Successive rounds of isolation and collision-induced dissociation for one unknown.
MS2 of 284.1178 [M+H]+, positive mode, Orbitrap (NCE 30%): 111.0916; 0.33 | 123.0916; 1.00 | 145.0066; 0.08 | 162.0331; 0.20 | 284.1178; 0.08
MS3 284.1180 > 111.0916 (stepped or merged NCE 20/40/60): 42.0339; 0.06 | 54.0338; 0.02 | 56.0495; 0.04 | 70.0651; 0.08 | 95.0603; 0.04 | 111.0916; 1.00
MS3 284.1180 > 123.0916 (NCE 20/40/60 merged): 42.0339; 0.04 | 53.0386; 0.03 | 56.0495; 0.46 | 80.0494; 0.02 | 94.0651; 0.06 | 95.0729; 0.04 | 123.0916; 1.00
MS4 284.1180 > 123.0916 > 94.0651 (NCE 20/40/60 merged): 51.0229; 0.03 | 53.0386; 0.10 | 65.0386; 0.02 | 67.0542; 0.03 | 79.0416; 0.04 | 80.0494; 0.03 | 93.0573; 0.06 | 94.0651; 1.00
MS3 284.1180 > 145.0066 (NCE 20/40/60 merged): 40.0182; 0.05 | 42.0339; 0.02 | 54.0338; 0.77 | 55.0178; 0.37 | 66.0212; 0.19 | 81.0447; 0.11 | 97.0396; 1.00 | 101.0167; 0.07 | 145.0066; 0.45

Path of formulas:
C11H18N5O2S+ -(C5H7N3O2S)-> C6H11N2+
C11H18N5O2S+ -(C4H7N3O2S)-> C7H11N2+ -(CH3N)-> C6H8N+
C11H18N5O2S+ -(C7H13N3)-> C4H5N2O2S+
Q: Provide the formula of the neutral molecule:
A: C11H17N5O2S
Q: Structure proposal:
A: Cc1nn(C)c(C)c1CNS(=O)(=O)c1ccnn1C
